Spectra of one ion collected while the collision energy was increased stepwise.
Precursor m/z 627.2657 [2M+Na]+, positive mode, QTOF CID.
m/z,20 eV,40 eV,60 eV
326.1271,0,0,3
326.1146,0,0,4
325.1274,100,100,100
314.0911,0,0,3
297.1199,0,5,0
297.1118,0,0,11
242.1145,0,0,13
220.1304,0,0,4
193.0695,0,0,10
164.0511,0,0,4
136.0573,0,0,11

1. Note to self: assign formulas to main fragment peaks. 325.1274 C15H18N4NaO3+
2. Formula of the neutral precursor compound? C15H18N4O3
3. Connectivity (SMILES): COCCn1cc(C(=O)NC2CCc3c(O)cccc32)nn1
